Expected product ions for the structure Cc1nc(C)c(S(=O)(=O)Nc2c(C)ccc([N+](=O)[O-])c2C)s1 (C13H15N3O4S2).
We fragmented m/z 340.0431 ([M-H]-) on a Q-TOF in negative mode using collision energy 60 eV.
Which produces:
# STRONG (30-100%)
70.996
# MEDIUM (5-30%)
69.988 112.023 [C5H6NS-]
CCS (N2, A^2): 170.3
